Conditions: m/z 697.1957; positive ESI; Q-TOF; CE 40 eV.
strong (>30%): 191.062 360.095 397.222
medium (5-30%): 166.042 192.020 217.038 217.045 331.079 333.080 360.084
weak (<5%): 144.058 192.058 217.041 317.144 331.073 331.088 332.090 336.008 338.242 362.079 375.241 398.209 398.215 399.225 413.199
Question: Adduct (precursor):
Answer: [2M+Na]+
Question: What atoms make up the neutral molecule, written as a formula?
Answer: C14H19N5OS2
Question: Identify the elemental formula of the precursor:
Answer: C28H38N10NaO2S4+
Question: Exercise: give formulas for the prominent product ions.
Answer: 217.041 C9H10N2NaOS+, 192.058 C9H10N3S+, 192.020 C6H7N3NaOS+, 191.062 C8H12N2NaS+, 166.042 C7H8N3S+
Question: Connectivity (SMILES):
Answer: n1nc(CCC)sc1NC(=O)NC(c1ncc(C)s1)C1CC1
